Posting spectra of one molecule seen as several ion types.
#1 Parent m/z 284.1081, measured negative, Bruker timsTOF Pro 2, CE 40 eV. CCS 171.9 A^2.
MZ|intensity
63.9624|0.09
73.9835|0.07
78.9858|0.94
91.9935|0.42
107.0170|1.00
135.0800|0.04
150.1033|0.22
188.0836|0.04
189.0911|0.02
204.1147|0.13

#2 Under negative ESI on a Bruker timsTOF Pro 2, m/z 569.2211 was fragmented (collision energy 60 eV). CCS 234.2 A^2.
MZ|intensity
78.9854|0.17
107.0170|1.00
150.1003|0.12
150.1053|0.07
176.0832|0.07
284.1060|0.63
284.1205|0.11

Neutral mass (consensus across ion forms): 285.1154 from 284.1081 as [M-H]-, 285.1142 from 569.2211 as [2M-H]-
{"formula": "C12H19N3O3S", "fragments": "from the [2M-H]- precursor, 284.1060 C12H18N3O3S-; 176.0832 C9H10N3O-; 150.1053 C8H12N3-; 107.0170 C3H7O2S-; 78.9854 CH3O2S-", "smiles": "CC(C)(C)c1ncc(NC(=O)C(C)S(C)(=O)=O)cn1"}
